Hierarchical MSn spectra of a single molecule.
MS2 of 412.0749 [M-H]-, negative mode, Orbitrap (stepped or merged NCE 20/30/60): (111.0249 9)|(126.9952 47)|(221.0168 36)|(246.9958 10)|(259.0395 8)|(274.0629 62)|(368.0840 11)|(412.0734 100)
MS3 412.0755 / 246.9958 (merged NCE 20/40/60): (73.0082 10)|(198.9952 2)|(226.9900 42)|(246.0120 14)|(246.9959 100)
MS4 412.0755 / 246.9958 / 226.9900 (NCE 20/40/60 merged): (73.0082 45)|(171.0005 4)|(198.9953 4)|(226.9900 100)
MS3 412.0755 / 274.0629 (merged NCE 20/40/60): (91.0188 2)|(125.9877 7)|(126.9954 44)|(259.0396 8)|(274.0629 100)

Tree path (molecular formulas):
C22H16ClFNO4-, minus C7H3FO2 gives C15H13ClNO2-
1. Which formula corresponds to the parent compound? C22H17ClFNO4
2. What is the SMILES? CC(NC(=O)c1cc(Cl)ccc1Oc1ccc(F)cc1)c1ccc(C(=O)O)cc1
